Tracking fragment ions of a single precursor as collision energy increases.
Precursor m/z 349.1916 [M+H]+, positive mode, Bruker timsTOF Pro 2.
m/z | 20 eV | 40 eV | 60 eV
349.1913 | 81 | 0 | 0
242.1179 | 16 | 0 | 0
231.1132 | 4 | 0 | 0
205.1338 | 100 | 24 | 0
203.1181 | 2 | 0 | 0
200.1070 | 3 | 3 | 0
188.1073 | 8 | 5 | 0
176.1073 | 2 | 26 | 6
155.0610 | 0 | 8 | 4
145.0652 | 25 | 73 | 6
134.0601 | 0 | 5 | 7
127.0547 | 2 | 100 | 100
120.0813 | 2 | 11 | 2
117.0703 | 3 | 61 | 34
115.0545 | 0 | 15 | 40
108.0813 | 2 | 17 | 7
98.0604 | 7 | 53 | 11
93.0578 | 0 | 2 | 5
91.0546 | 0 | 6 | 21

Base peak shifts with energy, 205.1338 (C12H17N2O+) first, then 127.0547 (C10H7+) at the top of the ramp.
Q: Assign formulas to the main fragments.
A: 242.1179 C15H16NO2+; 205.1338 C12H17N2O+; 176.1073 C11H14NO+; 145.0652 C10H9O+; 127.0547 C10H7+; 120.0813 C8H10N+; 117.0703 C9H9+; 115.0545 C9H7+
Q: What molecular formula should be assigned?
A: C22H24N2O2
Q: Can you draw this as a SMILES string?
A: C1C(C(=O)N(C)c2ccccc2)CCN1C(=O)C1CC1c1ccccc1
